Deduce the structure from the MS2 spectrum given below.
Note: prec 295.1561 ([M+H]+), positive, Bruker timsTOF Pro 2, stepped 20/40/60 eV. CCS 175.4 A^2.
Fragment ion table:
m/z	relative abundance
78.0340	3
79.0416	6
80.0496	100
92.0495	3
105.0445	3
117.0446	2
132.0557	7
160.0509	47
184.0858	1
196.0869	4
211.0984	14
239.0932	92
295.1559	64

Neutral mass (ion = [M+H]+): 295.1561 - 1.0073 = 294.1488 Da.
Filtering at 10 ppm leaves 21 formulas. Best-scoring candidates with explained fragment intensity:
C14H19FN4O2 -1.3 ppm, 60%
C9H20ClFN8 +1.6 ppm, 88%
C17H18N4O +2.6 ppm, 99%
best_formula=C17H18N4O ppm_error=+2.6 rdbe=11
Assigned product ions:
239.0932 C13H11N4O+, loss of butene (C4H8)
211.0984 C12H11N4+, loss of C5H8O
196.0869 C12H10N3+, loss of C5H9NO
160.0509 C8H6N3O+, loss of C9H13N
132.0557 C7H6N3+, loss of C10H13NO
80.0496 C5H6N+, loss of C12H13N3O
79.0416 C5H5N+, loss of C12H14N3O
Explained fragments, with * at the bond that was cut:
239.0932 *n1c(NC(=O)c2ccncc2)nc2ccccc21
160.0509 *C(=O)Nc1nc2ccccc2n1*
132.0557 *Nc1nc2ccccc2n1*
80.0496 *c1ccncc1
All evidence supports C17H18N4O with the connectivity CC(C)(C)n1c(NC(=O)c2ccncc2)nc2ccccc21.
